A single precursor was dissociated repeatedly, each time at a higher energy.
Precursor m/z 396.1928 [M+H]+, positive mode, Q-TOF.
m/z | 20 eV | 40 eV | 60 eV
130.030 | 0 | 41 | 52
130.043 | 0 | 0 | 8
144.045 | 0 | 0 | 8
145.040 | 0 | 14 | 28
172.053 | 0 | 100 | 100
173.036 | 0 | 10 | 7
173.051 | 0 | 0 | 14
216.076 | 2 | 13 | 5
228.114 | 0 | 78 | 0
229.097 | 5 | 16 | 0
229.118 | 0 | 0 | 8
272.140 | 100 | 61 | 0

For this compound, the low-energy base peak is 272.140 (C15H18N3O2+) and the high-energy base peak is 172.053 (C9H6N3O+).
Q: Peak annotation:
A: 272.140 C15H18N3O2+; 173.036 C9H5N2O2+; 172.053 C9H6N3O+; 145.040 C8H5N2O+; 130.030 C8H4NO+
Q: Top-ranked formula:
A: C22H25N3O4
Q: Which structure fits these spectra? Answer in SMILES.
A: Cc1ccc(C2COCCN2C(=O)c2nn(CC(C)C)c(=O)c3ccccc23)o1
